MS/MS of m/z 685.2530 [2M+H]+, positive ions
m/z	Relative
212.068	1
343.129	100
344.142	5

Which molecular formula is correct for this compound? C18H18N2O5
Annotate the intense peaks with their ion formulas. 343.129 C18H19N2O5+
Instrument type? Bruker timsTOF Pro 2
Collision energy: 40 eV
CCS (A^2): 262.9
